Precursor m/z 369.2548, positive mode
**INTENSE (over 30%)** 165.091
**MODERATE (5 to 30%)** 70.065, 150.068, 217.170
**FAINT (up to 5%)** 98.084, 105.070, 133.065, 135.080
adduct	[M+H]+
formula	C23H32N2O2
rdbe	9
name	Cutamesine
smiles	COc1ccc(CCN2CCN(CCCc3ccccc3)CC2)cc1OC
instrument	Orbitrap ID-X
collision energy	NCE 45%
